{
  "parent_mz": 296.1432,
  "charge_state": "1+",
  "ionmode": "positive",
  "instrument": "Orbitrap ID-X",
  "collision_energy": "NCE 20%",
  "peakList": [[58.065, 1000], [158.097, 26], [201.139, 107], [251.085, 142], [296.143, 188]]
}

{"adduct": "[M+H]+", "neutral_losses": "C2H7N (dimethylamine or ethylamine) to 251.085", "formula": "C14H21N3O2S", "smiles": "CNS(=O)(=O)Cc1ccc2[nH]cc(CCN(C)C)c2c1", "name": "sumatriptan"}
